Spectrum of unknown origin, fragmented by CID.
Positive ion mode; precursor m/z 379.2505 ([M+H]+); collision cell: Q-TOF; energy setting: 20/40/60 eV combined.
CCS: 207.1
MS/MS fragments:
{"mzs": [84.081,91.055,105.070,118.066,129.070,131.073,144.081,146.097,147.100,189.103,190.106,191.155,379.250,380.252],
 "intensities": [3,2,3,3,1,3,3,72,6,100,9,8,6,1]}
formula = C23H30N4O
smiles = Cc1cccc(NC2CCN(C(=O)NCc3ccc4c(n3)CCCC4)CC2)c1
